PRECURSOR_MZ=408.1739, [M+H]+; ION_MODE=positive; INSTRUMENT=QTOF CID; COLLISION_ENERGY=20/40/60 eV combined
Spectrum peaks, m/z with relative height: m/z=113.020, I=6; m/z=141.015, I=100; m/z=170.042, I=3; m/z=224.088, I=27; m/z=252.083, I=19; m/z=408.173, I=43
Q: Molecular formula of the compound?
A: C20H23F2N3O4
Q: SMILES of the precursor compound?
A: C(C)(C)N1C(=O)CC(NC(=O)C2CCN(C(=O)c3ccc(F)cc3F)CC2)C1=O
Q: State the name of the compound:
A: 1-(2,4-difluorobenzoyl)-N-[2,5-dioxo-1-(propan-2-yl)pyrrolidin-3-yl]piperidine-4-carboxamide
